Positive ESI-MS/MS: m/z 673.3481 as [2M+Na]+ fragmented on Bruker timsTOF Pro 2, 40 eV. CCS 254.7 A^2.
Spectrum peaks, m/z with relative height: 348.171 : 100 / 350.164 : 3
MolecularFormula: C19H23N3O2.
